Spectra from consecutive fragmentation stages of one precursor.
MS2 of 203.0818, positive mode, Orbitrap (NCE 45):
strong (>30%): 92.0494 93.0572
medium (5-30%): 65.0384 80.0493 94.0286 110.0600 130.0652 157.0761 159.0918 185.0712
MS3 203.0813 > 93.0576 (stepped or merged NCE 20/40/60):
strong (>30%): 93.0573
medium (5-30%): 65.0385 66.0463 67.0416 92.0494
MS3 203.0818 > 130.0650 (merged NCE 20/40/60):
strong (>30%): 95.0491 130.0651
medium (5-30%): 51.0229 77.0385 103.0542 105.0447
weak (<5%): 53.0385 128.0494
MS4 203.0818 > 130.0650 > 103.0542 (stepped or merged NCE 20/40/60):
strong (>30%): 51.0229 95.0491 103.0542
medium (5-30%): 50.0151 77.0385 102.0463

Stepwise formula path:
C11H11N2O2+ -(C5H4NO2)-> C6H7N+
Adduct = [M+H]+
Formula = C11H10N2O2
Smiles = O=C(O)c1cccn1Cc1cccnc1
Name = 1-(pyridin-3-ylmethyl)-1H-pyrrole-2-carboxylic acid
